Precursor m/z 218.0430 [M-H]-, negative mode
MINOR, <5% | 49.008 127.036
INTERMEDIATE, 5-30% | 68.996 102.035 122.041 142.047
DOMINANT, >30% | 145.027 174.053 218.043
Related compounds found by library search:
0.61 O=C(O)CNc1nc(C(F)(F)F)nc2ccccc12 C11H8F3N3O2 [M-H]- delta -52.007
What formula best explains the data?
C9H8F3NO2
What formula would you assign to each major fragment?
174.053 C8H7F3N-, 145.027 C7H4F3-, 102.035 C7H4N-
Structure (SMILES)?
O=C(O)CNc1cccc(C(F)(F)F)c1
MS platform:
Orbitrap ID-X, MSn scans merged into one pseudo-MS2
Collision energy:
merged NCE 20/30/40/60
